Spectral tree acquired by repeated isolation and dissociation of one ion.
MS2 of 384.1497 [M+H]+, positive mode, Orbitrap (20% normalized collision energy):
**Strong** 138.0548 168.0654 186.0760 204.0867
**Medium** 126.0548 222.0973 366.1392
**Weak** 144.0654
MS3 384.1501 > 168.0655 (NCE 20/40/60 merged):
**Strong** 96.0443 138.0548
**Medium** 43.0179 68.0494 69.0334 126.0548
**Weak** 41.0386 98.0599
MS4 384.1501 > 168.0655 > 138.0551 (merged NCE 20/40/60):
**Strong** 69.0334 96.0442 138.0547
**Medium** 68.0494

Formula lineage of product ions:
C14H26NO11+ -(C6H16O8)-> C8H10NO3+ -(CH2O)-> C7H8NO2+
So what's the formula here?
C14H25NO11
Exam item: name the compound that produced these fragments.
N-acetyllactosamine
Connectivity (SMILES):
C(C)(=O)NC1C(O)OC(CO)C(OC2OC(CO)C(O)C(O)C2O)C1O
